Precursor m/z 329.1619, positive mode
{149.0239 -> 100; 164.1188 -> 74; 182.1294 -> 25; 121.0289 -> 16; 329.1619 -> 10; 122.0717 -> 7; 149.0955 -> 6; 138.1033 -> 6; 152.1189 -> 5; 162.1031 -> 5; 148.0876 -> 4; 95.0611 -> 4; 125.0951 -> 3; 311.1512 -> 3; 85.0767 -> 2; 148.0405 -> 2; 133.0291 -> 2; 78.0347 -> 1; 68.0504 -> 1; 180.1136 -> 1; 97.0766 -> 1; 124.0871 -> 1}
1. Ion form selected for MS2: [M+H]+
2. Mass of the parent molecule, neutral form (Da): 328.1535
3. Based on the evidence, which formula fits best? C17H20N4O3
4. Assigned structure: CC(C)c1nc2n(n1)CC(NC(=O)c1cccc(C(=O)O)c1)CC2
5. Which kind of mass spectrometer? Bruker timsTOF Pro 2
6. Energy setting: 40 eV
7. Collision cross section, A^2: 186.0
